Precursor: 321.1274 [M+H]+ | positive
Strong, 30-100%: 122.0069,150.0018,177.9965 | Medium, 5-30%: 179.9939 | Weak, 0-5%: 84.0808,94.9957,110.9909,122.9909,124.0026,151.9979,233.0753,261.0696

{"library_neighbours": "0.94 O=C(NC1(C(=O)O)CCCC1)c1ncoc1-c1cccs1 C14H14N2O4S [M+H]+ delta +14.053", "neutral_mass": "320.1195", "formula": "C16H20N2O3S", "fragments": "177.9965 C8H4NO2S+; 150.0018 C7H4NOS+; 122.0069 C6H4NS+", "smiles": "CCCOC1CCCN(C(=O)c2ncoc2-c2cccs2)C1", "instrument": "Bruker timsTOF Pro 2", "collision_energy": "40 eV", "ccs": "168.8"}
